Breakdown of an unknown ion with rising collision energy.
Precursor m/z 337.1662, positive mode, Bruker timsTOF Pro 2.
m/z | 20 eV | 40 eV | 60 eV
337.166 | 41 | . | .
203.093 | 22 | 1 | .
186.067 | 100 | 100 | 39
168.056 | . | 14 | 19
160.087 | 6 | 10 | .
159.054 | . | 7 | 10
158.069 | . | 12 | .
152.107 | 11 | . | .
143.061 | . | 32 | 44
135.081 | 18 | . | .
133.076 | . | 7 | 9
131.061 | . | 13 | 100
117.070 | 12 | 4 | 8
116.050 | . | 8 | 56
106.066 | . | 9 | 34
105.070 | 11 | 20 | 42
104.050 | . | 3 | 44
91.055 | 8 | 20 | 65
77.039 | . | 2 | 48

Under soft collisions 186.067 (C10H8N3O+) leads; under hard collisions 131.061 (C8H7N2+) leads.
adduct: [M+H]+
fragments: 203.093 C10H11N4O+, 186.067 C10H8N3O+, 168.056 C10H6N3+, 160.087 C9H10N3+, 159.054 C9H7N2O+, 152.107 C9H14NO+, 143.061 C9H7N2+, 135.081 C9H11O+
formula: C19H20N4O2
smiles: O=C(Nc1cnn(-c2ccccc2)c1)NC(CCO)c1ccccc1
